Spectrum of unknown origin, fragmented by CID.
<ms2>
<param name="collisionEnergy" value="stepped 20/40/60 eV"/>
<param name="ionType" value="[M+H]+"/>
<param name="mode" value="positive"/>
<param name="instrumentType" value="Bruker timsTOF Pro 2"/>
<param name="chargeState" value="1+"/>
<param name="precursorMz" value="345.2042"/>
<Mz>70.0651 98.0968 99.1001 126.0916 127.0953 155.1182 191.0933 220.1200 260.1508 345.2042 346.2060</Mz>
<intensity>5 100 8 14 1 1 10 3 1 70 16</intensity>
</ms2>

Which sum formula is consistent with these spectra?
C17H24N6O2
Structure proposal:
CCN(CC(=O)N1CC(C)(c2nnc(-c3cn(C)cn3)o2)C1)C1CC1
